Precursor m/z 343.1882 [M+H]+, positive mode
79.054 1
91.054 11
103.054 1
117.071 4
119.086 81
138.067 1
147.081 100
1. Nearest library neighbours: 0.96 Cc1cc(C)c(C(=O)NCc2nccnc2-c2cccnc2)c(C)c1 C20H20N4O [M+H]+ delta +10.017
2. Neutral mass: 342.1804
3. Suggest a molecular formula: C17H22N6O2
4. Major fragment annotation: 147.081 C10H11O+, 119.086 C9H11+, 117.071 C9H9+
5. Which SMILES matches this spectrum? Cc1cc(C)c(C(=O)N2CCN(C(=O)Cn3cnnn3)CC2)c(C)c1
6. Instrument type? Bruker timsTOF Pro 2
7. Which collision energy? 40 eV
8. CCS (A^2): 182.4
